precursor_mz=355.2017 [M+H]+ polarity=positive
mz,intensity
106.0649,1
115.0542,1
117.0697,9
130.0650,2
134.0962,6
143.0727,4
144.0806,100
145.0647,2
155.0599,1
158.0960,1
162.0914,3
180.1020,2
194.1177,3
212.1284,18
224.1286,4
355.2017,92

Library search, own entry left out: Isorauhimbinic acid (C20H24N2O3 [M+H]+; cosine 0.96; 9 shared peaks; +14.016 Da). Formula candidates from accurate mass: C21H26N2O3 (+0.2 ppm), C11H24F2N8O3 (+1.4 ppm), C15H32Cl2N4O (-2.5 ppm), C15H27N6O2P (+3.1 ppm), C18H33ClF2S (-4.3 ppm); 22 CHNOPSFCl formulas within 5 ppm. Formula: C21H26N2O3. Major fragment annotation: 212.1284 C11H18NO3+; 144.0806 C10H10N+; 143.0727 C10H9N+; 134.0962 C9H12N+; 117.0697 C9H9+. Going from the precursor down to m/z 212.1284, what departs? C10H9N. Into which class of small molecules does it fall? Alkaloids and derivatives / Yohimbine alkaloids. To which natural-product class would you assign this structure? Alkaloids > Tryptophan alkaloids. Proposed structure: COC(=O)C1C(O)CCC2CN3CCc4c([nH]c5ccccc45)C3CC21. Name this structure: .beta.-Yohimbine. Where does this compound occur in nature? Catharanthus roseus, Rauvolfia serpentina, Uncaria callophylla, Catharanthus lanceus, among others. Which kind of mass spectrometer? Orbitrap ID-X. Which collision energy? stepped or merged NCE 20/45/60.
